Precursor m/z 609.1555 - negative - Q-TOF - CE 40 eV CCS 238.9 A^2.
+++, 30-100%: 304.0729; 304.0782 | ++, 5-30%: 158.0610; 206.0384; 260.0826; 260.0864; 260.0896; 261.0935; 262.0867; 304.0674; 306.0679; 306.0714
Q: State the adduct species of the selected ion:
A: [2M-H]-
Q: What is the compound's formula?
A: C16H16ClNO3
Q: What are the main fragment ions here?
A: 260.0864 C15H15ClNO-; 206.0384 C11H9ClNO-; 158.0610 C10H8NO-
Q: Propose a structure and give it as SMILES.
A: O=C(O)C1CCN(C(=O)C2C3Cc4cc(Cl)ccc4C32)C1
